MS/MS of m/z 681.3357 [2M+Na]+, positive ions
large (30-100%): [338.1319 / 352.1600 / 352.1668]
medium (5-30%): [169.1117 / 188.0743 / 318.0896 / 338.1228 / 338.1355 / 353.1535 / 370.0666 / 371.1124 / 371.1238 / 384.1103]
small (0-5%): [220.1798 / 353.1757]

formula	C18H23N3O3
precursor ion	C36H46N6NaO6+
rdbe	9
smiles	Cn1cc(C2CN(C(=O)CCOc3ccccc3)CC2CO)cn1
instrument	Bruker timsTOF Pro 2
collision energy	60 eV
ccs	263.2
